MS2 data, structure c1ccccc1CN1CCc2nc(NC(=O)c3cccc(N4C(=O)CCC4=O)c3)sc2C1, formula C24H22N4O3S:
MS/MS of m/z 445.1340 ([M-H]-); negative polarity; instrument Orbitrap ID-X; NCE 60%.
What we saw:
strong, >30%	150.9963 242.0561 292.0720 326.0598
medium, 5-30%	50.0030 126.0012
